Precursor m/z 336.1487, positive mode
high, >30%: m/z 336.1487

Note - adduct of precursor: [M+H]+. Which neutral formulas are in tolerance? C15H21N5O2S (-0.5 ppm), C10H22ClN9S (+2.0 ppm), C16H22N3O3P (+4.6 ppm); 23 CHNOPSFCl formulas within 5 ppm. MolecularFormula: C15H21N5O2S. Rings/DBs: 8. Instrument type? Orbitrap ID-X. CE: 20% (normalized).
